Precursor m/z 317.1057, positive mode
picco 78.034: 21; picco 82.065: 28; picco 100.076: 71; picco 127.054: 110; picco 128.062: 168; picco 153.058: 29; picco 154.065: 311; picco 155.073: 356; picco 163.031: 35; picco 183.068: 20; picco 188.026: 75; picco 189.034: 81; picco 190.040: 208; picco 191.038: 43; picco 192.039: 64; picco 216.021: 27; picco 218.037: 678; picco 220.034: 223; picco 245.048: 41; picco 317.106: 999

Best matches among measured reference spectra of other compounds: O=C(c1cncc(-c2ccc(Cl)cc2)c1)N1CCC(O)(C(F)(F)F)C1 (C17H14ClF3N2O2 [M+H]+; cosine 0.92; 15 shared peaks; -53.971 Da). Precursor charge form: [M+H]+. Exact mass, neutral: 316.0979. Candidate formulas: C14H20O6S (+1.2 ppm), C17H17ClN2O2 (+1.8 ppm), C11H21FO7S (-2.5 ppm), C14H21Cl2F3 (+3.7 ppm), C10H16N6O4S (+9.6 ppm); 60 CHNOPSFCl formulas within 10 ppm. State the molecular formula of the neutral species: C17H17ClN2O2. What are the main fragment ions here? 218.037 C12H9ClNO+; 155.073 C11H9N+; 154.065 C11H8N+. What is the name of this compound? rac-(2R,3R)-1-[5-(4-chlorophenyl)pyridine-3-carbonyl]-2-methylpyrrolidin-3-ol. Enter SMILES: CC1C(O)CCN1C(=O)c1cncc(-c2ccc(Cl)cc2)c1. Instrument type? Bruker timsTOF Pro 2. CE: 20/40/60 eV combined. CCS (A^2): 183.5.
